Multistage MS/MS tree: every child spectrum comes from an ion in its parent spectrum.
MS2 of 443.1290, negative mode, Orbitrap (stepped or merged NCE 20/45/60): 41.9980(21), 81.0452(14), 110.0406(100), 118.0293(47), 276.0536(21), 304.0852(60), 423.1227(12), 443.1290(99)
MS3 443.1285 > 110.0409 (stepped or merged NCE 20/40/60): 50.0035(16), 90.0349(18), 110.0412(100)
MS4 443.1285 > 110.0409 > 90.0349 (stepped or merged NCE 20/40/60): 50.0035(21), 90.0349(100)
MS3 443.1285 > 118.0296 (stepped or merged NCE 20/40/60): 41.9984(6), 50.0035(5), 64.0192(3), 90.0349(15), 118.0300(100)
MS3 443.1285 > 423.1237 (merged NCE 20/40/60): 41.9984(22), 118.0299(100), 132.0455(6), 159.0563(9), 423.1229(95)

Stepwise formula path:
C22H21ClFN4O3- -(C16H16ClN3O3)-> C6H5FN- -(FH)-> C6H4N-
C22H21ClFN4O3- -(C15H17ClFN3O2)-> C7H4NO-
C22H21ClFN4O3- -(FH)-> C22H20ClN4O3-
Adduct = [M-H]-
Formula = C22H22ClFN4O3
Smiles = c1cccc(F)c1NC(=O)CN1CCC2(CC1)NC(=O)N(Cc1ccc(Cl)cc1)C2=O
